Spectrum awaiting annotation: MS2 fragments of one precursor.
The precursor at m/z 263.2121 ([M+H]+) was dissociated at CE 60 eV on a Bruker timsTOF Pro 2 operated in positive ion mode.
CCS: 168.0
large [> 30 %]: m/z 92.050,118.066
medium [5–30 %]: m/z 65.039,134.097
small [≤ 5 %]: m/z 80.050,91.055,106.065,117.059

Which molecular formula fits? C16H26N2O. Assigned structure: CCCC(NCC1(O)CCCC1C)c1cccnc1.
